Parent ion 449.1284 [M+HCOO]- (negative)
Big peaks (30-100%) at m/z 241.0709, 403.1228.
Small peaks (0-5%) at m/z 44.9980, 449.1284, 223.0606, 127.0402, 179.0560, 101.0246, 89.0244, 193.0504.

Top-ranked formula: C17H24O11. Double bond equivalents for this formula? 6. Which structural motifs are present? ester; alcohol; methoxy; glycoside. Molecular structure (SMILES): C12C=CC(O)(CO)C1C(OC1OC(CO)C(O)C(O)C1O)OC=C2C(=O)OC. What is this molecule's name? Gardenoside. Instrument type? Orbitrap ID-X. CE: NCE 15.
